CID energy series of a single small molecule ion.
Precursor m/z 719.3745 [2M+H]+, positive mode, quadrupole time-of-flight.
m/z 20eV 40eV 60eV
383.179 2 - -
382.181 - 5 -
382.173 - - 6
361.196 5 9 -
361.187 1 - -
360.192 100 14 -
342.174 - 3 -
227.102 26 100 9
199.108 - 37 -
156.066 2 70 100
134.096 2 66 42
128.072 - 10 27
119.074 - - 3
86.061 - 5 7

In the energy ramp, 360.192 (C19H26N3O4+) starts as the base peak and 156.066 (C7H10NO3+) ends as it.
- Chemical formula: C19H25N3O4
- Give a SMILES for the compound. CC(=O)N1CC(O)CC1C(=O)NC(C)C(=O)N1c2ccccc2CC1C
